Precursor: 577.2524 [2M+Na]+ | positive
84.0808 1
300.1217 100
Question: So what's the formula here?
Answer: C15H19NO4
Question: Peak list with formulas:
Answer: 300.1217 C15H19NNaO4+
Question: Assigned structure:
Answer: O=C(CCc1cccc2c1OCO2)N1CCCC1CO
Question: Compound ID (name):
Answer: 3-(1,3-dioxaindan-4-yl)-1-[2-(hydroxymethyl)pyrrolidin-1-yl]propan-1-one
Question: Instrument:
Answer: Bruker timsTOF Pro 2
Question: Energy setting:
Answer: 60 eV
Question: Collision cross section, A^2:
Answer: 222.9
